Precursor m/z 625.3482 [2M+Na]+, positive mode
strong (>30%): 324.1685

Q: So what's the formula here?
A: C17H23N3O2
Q: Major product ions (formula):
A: 324.1685 C17H23N3NaO2+
Q: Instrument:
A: Bruker timsTOF Pro 2
Q: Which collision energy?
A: 40 eV
Q: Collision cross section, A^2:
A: 252.5
